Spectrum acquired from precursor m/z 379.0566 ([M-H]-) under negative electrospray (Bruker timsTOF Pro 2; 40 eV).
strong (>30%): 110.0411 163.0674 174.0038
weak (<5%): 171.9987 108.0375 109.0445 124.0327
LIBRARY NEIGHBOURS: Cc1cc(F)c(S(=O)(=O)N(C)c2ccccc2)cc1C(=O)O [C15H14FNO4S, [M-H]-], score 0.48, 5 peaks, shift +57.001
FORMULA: C17H14F2N2O4S
NAME: 3-[(2-cyanoethyl)(4-fluorophenyl)sulfamoyl]-5-fluoro-4-methylbenzoic acid
SMILES: Cc1c(F)cc(C(=O)O)cc1S(=O)(=O)N(CCC#N)c1ccc(F)cc1
